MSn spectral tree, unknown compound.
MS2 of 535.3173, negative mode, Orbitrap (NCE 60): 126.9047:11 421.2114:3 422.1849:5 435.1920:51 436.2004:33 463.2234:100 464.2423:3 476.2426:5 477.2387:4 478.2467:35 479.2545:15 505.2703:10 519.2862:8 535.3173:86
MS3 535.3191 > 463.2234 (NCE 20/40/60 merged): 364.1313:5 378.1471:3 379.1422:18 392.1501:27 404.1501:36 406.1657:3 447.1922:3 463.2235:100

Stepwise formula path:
C33H39N6O- -(C5H12)-> C28H27N6O-
Question: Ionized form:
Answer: [M-H]-
Question: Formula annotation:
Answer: C33H40N6O
Question: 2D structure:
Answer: CN1CCN(c2ccc3nc(-c4ccc5nc(-c6cc(C(C)(C)C)c(O)c(C(C)(C)C)c6)[nH]c5c4)[nH]c3c2)CC1
